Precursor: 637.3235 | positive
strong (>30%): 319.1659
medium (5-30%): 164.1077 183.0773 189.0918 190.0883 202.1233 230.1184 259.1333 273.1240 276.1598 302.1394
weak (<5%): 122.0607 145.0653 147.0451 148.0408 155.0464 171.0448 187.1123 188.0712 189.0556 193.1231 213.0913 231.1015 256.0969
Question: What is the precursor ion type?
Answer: [2M+H]+
Question: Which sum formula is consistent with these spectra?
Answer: C17H22N2O4
Question: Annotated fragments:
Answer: 319.1659 C17H23N2O4+; 276.1598 C16H22NO3+; 230.1184 C14H16NO2+; 202.1233 C13H16NO+; 189.0918 C12H13O2+
Question: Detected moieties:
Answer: ester, urea, benzene ring
Question: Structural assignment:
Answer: CCCOc1ccc(C2NC(=O)NC(C)=C2C(=O)OCC)cc1
Question: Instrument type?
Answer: Bruker timsTOF Pro 2
Question: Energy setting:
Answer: stepped 20/40/60 eV
Question: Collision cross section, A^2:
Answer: 263.8
